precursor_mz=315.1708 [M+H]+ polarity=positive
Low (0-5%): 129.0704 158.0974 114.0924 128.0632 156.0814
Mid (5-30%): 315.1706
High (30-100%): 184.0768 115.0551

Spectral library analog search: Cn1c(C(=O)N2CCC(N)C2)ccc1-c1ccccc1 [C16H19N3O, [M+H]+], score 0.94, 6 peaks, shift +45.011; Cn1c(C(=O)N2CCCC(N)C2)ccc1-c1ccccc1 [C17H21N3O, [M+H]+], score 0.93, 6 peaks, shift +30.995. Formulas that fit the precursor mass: C18H22N2O3 (+1.5 ppm), C14H28ClFO4 (-7.9 ppm), C11H27N2O6P (+9.1 ppm); 35 CHNOPSFCl formulas within 10 ppm. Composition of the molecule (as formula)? C18H22N2O3. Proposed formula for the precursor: C18H23N2O3+. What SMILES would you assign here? COC1CC(CO)N(C(=O)c2ccc(-c3ccccc3)n2C)C1. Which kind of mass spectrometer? Bruker timsTOF Pro 2. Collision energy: 20/40/60 eV combined. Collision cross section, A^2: 177.6.
